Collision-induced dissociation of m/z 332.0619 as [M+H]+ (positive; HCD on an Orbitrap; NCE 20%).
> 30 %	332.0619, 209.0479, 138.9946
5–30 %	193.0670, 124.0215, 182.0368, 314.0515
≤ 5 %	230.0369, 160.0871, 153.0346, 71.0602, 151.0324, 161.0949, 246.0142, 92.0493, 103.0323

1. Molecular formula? C16H14ClN3OS
2. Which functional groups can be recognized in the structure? amide, thioether, benzene ring, pyridine, aryl chloride
3. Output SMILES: O=C(c1cccc(Cl)c1)N1CCN=C1SCc1cccnc1
